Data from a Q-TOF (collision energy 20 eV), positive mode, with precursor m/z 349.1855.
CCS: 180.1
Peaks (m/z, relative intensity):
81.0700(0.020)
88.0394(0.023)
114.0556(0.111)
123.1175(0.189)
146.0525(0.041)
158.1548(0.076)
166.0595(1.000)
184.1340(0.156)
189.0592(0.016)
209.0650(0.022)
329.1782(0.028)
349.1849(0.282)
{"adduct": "[M+H]+", "formula": "C15H23F3N4O2", "smiles": "Cn1cc(NC(=O)NCCC2CCC(C)(C)CO2)c(C(F)(F)F)n1", "name": "1-[2-(5,5-dimethyloxan-2-yl)ethyl]-3-[1-methyl-3-(trifluoromethyl)-1H-pyrazol-4-yl]urea"}
